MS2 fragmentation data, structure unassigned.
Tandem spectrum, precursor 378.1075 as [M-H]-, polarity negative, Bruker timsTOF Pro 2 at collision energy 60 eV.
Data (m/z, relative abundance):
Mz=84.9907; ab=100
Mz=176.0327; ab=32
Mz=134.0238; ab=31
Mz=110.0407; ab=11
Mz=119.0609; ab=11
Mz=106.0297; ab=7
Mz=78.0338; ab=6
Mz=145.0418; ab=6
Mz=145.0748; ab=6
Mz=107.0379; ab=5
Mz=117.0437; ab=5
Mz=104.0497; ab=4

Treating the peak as [M-H]- leaves a neutral of 378.1075 + 1.0073 = 379.1148 Da.
Taking C18H16F3N3O3 from the 125 candidates at 10 ppm (+1.1 ppm error, RDBE 11).
Observed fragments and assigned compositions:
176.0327 C7H5F3NO-, loss of C11H10N2O2
134.0238 C7H4NO2-, loss of C11H11F3N2O
119.0609 C7H7N2-, loss of C11H8F3NO3
107.0379 C6H5NO-, loss of C12H10F3N2O2
106.0297 C6H4NO-, loss of C12H11F3N2O2
104.0497 C7H6N-, loss of C11H9F3N2O3
84.9907 CF3O-, loss of C17H15N3O2
78.0338 C5H4N-, loss of C13H11F3N2O3
The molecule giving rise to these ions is c1(C(=O)N2CCCC2C(=O)Nc2ccc(OC(F)(F)F)cc2)ccccn1 (C18H16F3N3O3).
